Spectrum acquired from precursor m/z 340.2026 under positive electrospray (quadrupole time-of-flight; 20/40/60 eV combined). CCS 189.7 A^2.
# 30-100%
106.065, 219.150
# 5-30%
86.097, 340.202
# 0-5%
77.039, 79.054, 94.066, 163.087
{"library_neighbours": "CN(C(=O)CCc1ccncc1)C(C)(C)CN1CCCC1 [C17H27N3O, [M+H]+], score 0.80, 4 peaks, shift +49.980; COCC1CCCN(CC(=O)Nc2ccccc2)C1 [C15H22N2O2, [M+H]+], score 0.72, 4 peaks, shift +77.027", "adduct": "[M+H]+", "formula": "C20H25N3O2", "precursor_ion": "C20H26N3O2+", "fragments": "219.150 C13H19N2O+; 106.065 C7H8N+; 86.097 C5H12N+", "rdbe": "10", "smiles": "CC(C)CN(CC(=O)Nc1ccccc1)CC(=O)Nc1ccccc1"}
